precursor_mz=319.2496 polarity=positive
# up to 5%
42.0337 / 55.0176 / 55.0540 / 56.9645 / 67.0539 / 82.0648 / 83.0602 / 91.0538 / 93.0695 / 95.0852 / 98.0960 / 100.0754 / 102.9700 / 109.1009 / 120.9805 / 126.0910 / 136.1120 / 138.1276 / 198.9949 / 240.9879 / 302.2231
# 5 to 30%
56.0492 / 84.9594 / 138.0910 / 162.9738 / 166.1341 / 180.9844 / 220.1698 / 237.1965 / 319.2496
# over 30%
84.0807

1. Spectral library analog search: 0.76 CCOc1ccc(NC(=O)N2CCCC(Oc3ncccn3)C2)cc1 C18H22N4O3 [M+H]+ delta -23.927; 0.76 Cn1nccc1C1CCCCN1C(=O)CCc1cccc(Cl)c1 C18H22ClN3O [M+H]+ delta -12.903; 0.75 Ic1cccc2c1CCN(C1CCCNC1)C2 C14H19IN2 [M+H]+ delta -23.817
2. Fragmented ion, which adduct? [M+H]+
3. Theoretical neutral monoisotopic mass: 318.2420
4. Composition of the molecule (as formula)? C18H30N4O
5. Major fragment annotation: 237.1965 C14H25N2O+; 220.1698 C14H22NO+; 166.1341 C9H16N3+; 84.0807 C5H10N+; 56.0492 C3H6N+
6. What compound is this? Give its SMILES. Cc1nccn1CC1CCCN1C(=O)CC1(CN)CCCCC1
7. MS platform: Orbitrap ID-X
8. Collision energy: NCE 20/30/60 merged
